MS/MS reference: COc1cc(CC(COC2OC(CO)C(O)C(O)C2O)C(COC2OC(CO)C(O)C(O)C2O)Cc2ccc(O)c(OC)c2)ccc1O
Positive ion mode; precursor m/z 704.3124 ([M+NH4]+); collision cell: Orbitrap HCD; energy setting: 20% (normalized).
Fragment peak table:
# dominant (> 30 %)
137.059 295.133 327.159
# intermediate (5–30 %)
133.064 163.075 189.090 203.106 345.170
